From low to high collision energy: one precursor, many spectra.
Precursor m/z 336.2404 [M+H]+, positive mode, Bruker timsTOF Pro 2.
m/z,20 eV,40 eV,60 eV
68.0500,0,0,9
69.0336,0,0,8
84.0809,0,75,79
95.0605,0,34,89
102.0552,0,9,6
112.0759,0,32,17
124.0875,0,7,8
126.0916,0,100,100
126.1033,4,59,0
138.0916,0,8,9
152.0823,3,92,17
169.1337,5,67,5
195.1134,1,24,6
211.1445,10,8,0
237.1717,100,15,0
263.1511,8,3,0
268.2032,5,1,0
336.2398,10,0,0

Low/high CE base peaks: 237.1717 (C12H21N4O+) / 126.0916 (C7H12NO+).
Formula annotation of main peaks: 237.1717 C12H21N4O+, 195.1134 C10H15N2O2+, 169.1337 C9H17N2O+, 152.0823 C7H10N3O+, 126.1033 C6H12N3+, 126.0916 C7H12NO+, 112.0759 C6H10NO+, 95.0605 C5H7N2+. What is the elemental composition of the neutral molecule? C17H29N5O2. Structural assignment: CC(C)CNC(=O)N1CCCC(C(=O)N(C)CCn2cccn2)C1.
